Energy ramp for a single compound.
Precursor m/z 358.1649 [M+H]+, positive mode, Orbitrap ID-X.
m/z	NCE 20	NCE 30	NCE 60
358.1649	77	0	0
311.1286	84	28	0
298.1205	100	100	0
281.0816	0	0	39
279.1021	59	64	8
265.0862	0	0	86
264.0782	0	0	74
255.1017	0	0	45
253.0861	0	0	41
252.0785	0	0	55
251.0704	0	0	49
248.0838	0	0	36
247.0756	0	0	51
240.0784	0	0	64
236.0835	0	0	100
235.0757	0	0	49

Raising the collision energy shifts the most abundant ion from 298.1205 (C18H18O4+) to 236.0835 (C16H12O2+).
{"formula": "C20H23NO5", "smiles": "COc1cc2c(cc1O)CC1c3c(cc(OC)c(OC)c3-2)CC[N+]1(C)[O-]", "name": "Rogersine beta-N-oxide"}
